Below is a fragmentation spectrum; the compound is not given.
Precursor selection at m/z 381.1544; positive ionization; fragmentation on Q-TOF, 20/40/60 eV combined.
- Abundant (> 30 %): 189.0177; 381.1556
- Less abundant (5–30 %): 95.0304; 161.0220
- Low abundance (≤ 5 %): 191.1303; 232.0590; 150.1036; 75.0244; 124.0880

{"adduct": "[M+H]+", "formula": "C18H19F3N4O2", "smiles": "Cc1cc(C)nc(N2CCN(C(=O)c3ccc(OC(F)(F)F)cc3)CC2)n1"}
